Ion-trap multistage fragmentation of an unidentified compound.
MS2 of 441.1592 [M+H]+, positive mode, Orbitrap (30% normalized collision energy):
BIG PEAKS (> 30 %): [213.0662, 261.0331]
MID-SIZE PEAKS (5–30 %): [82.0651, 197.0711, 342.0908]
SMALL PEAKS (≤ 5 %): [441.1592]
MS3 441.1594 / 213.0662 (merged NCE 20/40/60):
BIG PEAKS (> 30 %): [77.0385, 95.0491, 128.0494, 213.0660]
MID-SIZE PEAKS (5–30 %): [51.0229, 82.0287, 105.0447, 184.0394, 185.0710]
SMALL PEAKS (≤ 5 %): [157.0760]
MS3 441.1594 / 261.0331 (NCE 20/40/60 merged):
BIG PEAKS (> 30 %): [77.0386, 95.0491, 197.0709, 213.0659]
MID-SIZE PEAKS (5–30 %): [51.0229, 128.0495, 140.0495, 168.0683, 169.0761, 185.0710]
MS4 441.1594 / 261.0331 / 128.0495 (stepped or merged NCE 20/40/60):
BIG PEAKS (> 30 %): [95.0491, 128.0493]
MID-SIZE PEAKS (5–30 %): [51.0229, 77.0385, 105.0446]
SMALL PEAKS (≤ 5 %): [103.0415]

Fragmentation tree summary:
C22H25N4O4S+, minus C10H16N2O gives C12H9N2O3S+
Which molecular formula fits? C22H24N4O4S. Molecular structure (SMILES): O=C1CCCCN1C1CCN(S(=O)(=O)c2cnc3onc(-c4ccccc4)c3c2)CC1.
